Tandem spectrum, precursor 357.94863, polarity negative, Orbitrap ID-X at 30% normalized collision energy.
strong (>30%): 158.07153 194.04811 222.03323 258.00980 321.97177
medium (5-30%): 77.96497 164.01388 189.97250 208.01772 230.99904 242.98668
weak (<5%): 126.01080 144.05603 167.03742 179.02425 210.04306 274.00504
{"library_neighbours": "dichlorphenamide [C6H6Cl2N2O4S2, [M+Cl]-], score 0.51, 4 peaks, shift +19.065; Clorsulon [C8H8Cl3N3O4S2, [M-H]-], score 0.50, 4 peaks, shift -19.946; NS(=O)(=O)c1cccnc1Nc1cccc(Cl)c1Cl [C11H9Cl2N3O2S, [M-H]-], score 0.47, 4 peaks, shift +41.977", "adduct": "[M-H]-", "candidate_formulas": "C9H3F5N3O3PS (+1.7 ppm), C9H11Cl2N3O4S2 (-2.5 ppm), C16H7ClNO3PS (-3.8 ppm); 50 CHNOPSFCl formulas within 5 ppm", "formula": "C9H11Cl2N3O4S2", "fragments": "321.97177 C9H9ClN3O4S2-; 258.00980 C9H9ClN3O2S-; 222.03323 C9H8N3O2S-", "class": "Organoheterocyclic compounds > Thiadiazines > Benzothiadiazines", "name": "methyclothiazide", "smiles": "CN1C(CCl)Nc2cc(Cl)c(S(N)(=O)=O)cc2S1(=O)=O"}
